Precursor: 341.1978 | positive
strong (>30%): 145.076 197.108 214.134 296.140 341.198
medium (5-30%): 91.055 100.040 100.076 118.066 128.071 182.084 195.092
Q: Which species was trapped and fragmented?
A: [M+H]+
Q: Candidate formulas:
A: C13H30Cl2N6 (-1.1 ppm), C19H24N4O2 (+1.8 ppm), C16H30F2O3S (+6.3 ppm), C14H30FN2O4P (-6.5 ppm); 37 CHNOPSFCl formulas within 10 ppm
Q: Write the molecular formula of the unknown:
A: C19H24N4O2
Q: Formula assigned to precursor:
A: C19H25N4O2+
Q: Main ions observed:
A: 296.140 C17H18N3O2+, 214.134 C13H16N3+, 197.108 C13H13N2+, 145.076 C9H9N2+, 128.071 C6H10NO2+
Q: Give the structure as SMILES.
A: N1(C(=O)CCC(=O)NCC)CCCC1c1nc(-c2ccccc2)c[nH]1
Q: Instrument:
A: Bruker timsTOF Pro 2
Q: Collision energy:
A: 20/40/60 eV combined
Q: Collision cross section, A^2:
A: 182.8
